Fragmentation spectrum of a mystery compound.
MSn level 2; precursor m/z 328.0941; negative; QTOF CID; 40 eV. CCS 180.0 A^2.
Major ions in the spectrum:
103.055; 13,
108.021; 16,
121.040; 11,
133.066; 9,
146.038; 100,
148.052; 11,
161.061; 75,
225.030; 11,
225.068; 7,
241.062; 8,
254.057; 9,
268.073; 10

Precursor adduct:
[M-H]-
What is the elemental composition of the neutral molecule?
C16H15N3O5
Write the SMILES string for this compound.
COc1cccc2c1OCC(C(=O)Nc1ccn(CC(=O)O)n1)=C2
